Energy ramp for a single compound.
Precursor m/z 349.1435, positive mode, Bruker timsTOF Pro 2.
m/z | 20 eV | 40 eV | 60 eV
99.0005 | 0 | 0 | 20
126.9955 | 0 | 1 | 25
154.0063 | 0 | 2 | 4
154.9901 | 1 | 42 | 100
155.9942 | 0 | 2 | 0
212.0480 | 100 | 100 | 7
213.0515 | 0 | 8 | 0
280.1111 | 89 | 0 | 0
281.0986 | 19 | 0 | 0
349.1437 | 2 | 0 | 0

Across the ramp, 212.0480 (C10H11ClNO2+) is the base peak at the low end and 154.9901 (C7H4ClO2+) at the high end.
So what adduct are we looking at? [M+H]+. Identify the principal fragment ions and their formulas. 280.1111 C15H19ClNO2+; 212.0480 C10H11ClNO2+; 154.9901 C7H4ClO2+; 126.9955 C6H4ClO+; 99.0005 C5H4Cl+. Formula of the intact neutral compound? C17H21ClN4O2. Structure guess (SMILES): CC(Cn1cncn1)NC(=O)c1cc(Cl)ccc1OC1CCCC1. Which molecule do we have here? 5-chloro-2-(cyclopentyloxy)-N-[1-(1H-1,2,4-triazol-1-yl)propan-2-yl]benzamide.
